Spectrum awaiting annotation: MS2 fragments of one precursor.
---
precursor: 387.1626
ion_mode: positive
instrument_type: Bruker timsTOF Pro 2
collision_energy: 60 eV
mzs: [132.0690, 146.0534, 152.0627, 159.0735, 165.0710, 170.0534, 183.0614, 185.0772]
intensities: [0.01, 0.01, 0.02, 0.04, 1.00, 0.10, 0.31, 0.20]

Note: [M+H]+ assumed; M = 387.1626 - 1.0073 = 386.1553 Da.
Of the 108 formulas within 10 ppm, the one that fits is C23H19FN4O (+2.7 ppm, RDBE 16).
Product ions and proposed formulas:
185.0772 C13H10F+, loss of C10H10N4O
183.0614 C13H8F+, loss of C10H12N4O
Solution: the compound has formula C23H19FN4O and SMILES Cn1cnc(-c2ccc(C(=O)NC(c3ccccc3)c3ccc(F)cc3)cc2)n1.
